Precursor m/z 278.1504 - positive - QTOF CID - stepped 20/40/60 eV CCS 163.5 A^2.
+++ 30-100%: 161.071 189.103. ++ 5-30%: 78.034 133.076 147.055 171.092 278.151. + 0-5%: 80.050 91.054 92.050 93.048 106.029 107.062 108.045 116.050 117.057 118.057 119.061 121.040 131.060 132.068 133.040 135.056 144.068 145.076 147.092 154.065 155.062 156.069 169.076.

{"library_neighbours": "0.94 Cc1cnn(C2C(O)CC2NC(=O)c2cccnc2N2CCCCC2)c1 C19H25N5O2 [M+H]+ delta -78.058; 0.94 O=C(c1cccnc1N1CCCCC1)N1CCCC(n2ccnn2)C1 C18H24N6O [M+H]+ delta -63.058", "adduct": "[M+H]+", "formula": "C14H19N3O3", "smiles": "CC(NC(=O)c1cccnc1N1CCCCC1)C(=O)O"}
